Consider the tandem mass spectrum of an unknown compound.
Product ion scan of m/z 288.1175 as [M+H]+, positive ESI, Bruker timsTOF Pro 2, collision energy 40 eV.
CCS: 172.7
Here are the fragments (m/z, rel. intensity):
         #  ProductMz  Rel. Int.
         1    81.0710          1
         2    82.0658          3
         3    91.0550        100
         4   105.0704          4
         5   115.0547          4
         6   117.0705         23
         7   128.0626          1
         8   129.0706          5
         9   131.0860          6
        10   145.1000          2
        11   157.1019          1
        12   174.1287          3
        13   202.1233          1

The [M+H]+ assignment implies a neutral mass of 288.1175 - 1.0073 = 287.1102 Da.
Taking C15H17N3OS from the 30 candidates at 10 ppm (+3.4 ppm error, RDBE 9).
Taking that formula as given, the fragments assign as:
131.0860 C10H11+, loss of C5H7N3OS
129.0706 C10H9+, loss of C5H9N3OS
117.0705 C9H9+, loss of C6H9N3OS
115.0547 C9H7+, loss of C6H11N3OS
91.0550 C7H7+, loss of C8H11N3OS; benzyl/tropylium
Fragment-to-structure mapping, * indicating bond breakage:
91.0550 *Cc1ccccc1
The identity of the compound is O=C(c1cnns1)N1CCC(Cc2ccccc2)CC1, formula C15H17N3OS.
